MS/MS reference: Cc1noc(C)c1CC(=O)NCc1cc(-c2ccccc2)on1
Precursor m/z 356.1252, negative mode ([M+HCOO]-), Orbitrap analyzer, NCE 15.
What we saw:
| m/z | Abundance | ion |
| ----- | ----- | ----- |
| 44.998 | 1.00 |  |
| 144.045 | 0.71 | C9H6NO- |
| 310.120 | 0.65 | C17H16N3O3- |
